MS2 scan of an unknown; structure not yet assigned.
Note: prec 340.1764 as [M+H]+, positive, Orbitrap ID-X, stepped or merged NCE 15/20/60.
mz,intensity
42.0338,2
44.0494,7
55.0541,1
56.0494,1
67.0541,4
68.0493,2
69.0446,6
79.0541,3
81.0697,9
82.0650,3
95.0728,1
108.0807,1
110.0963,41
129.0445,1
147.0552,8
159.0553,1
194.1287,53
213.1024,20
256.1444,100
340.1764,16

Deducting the [M+H]+ adduct from the precursor gives 340.1764 - 1.0073 = 339.1691 Da.
How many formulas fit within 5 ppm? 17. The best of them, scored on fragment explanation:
C18H21N5O2 -1.2 ppm, 100%
C13H22ClN9 +1.3 ppm, 100%
C9H23FN9O2P -1.5 ppm, 96%
Product-ion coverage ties C18H21N5O2 with C13H22ClN9; formula assigned as C18H21N5O2 (-1.2 ppm, RDBE 11).
Annotated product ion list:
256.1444 C15H18N3O+, loss of C3H4N2O
213.1024 C13H13N2O+, loss of C5H9N3O
194.1287 C10H16N3O+, loss of C8H6N2O
110.0963 C7H12N+, loss of C11H10N4O2
81.0697 C6H9+, loss of C12H13N5O2
Give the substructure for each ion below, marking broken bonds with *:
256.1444 *CN1CCC(Cn2cnc3ccccc3c2=O)CC1
194.1287 *CC1CCN(Cc2nc(C)no2)CC1
110.0963 *CC1CCN(C*)CC1
The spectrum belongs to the C18H21N5O2 compound Cc1noc(CN2CCC(Cn3cnc4ccccc4c3=O)CC2)n1.
